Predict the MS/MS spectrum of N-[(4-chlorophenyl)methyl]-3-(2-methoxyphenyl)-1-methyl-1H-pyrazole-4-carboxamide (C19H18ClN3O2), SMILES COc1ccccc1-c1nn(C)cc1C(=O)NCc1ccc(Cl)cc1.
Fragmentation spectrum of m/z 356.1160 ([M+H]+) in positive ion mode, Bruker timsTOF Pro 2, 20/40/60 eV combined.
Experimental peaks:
strong (>30%): 200.0590 215.0822
medium (5-30%): 125.0157 174.0798 187.0873 189.1031 356.1163
weak (<5%): 89.0386 146.0604 172.0639
Ion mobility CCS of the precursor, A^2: 189.6
